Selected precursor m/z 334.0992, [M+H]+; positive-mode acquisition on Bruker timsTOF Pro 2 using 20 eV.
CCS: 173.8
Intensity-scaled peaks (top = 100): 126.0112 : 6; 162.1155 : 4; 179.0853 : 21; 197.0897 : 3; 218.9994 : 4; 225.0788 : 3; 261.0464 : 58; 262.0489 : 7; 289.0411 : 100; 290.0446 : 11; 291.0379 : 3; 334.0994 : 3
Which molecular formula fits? C13H20ClN3O3S. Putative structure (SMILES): CCCN(CC(=O)Nc1ccc(Cl)cc1)S(=O)(=O)N(C)C.
